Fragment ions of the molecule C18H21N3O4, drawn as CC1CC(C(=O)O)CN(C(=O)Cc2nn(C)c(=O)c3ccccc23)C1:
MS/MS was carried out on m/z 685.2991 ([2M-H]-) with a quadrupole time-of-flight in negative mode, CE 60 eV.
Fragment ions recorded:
mz 142.087 abund 100 [C7H12NO2-]
mz 199.051 abund 49 [C11H7N2O2-]
mz 173.072 abund 10 [C10H9N2O-]
mz 342.145 abund 9 [C18H20N3O4-]
CCS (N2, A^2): 249.9
